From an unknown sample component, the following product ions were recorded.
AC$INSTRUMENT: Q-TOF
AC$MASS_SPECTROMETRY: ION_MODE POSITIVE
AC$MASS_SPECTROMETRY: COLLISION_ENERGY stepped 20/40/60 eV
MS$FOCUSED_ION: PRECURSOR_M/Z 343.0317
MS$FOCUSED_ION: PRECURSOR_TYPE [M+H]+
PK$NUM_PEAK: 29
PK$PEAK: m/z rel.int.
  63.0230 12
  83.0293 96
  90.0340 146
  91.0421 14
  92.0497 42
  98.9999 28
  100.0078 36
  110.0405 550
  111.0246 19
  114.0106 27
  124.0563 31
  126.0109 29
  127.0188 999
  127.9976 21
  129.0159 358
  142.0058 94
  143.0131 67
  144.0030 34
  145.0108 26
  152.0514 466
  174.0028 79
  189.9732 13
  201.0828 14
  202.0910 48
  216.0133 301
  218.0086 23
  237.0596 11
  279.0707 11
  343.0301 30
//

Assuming [M+H]+, what neutral mass results? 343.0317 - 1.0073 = 342.0244 Da.
Note: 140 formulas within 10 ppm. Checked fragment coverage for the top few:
C14H12ClFN2O3S +0.9 ppm, 100%
C11H7FN4O8 -1.1 ppm, 98%
C13H12FN2O4PS +1.4 ppm, 100%
C14H10Cl2F2N4 -1.9 ppm, 99%
Coverage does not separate C14H12ClFN2O3S from C13H12FN2O4PS; the formula is C14H12ClFN2O3S (+0.9 ppm, RDBE 9).
Consistent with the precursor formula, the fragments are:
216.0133 C8H7FNO3S+, loss of C6H6ClN
174.0028 C6H5FNO2S+, loss of C8H8ClNO
152.0514 C8H7FNO+, loss of C6H6ClNO2S
124.0563 C7H7FN+, loss of C7H6ClNO3S
110.0405 C6H5FN+, loss of C8H8ClNO3S
92.0497 C6H6N+, loss of C8H7ClFNO3S
90.0340 C6H4N+, loss of C8H9ClFNO3S
Cleavage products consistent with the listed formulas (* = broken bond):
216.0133 *S(=O)(=O)c1ccc(F)c(NC(C)=O)c1
152.0514 *c1ccc(F)c(NC(C)=O)c1
110.0405 *Nc1cc(*)ccc1F
92.0497 *Nc1cccc(*)c1
Confirmed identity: N-{5-[(3-chlorophenyl)sulfamoyl]-2-fluorophenyl}acetamide, C14H12ClFN2O3S, CC(=O)Nc1cc(S(=O)(=O)Nc2cccc(Cl)c2)ccc1F
